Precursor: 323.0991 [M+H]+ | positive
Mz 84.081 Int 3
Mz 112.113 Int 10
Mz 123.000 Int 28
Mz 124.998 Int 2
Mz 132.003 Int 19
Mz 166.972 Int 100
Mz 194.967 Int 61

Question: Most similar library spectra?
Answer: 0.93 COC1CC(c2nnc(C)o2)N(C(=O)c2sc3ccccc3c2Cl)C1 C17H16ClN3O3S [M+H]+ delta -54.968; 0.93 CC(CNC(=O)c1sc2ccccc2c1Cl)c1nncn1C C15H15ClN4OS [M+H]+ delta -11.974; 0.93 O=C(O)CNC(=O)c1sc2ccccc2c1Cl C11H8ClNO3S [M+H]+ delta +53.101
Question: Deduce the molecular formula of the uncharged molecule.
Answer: C16H19ClN2OS
Question: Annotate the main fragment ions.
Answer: 194.967 C9H4ClOS+; 166.972 C8H4ClS+; 132.003 C8H4S+; 112.113 C7H14N+
Question: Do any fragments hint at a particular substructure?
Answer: 84.081 = tetrahydropyridinium (piperidine type)
Question: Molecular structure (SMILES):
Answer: O=C(NCCC1CCCNC1)c1sc2ccccc2c1Cl
Question: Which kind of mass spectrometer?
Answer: Bruker timsTOF Pro 2
Question: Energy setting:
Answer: 60 eV
Question: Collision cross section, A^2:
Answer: 178.9
